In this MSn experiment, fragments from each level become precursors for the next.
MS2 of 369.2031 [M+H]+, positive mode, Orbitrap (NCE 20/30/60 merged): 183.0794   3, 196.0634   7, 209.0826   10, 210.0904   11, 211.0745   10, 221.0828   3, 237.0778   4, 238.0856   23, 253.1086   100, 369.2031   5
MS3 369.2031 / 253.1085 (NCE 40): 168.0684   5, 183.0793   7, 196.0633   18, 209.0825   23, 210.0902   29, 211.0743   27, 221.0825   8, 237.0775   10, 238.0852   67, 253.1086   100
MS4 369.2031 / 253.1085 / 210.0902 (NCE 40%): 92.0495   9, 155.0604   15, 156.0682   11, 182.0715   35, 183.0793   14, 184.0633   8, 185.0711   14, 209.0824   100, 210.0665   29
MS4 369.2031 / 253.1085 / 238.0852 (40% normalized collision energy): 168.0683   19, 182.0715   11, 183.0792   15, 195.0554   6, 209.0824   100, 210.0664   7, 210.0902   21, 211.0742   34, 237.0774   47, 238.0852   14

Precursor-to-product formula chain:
C19H25N6O2+, minus C5H12N2O gives C14H13N4O+, minus CH3 gives C13H10N4O+
Question: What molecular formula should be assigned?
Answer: C19H24N6O2
Question: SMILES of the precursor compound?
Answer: C1CC(N)C(O)CN1Cc1ccn2ncnc(Nc3cccc(OC)c3)c12
